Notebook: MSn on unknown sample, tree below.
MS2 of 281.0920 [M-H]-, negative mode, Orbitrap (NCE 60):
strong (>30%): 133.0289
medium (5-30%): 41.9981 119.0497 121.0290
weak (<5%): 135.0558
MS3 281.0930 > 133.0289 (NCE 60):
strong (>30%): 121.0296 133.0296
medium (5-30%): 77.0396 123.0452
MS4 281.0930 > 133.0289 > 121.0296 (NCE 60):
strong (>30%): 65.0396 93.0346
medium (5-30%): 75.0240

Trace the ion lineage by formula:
C16H13N2O3- -(C8H8N2O)-> C8H5O2- -(C)-> C7H5O2-
1. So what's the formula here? C16H14N2O3
2. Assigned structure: NC(=O)c1cccc(NC(=O)C2COc3ccccc32)c1
3. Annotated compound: N-(3-carbamoylphenyl)-2,3-dihydro-1-benzofuran-3-carboxamide
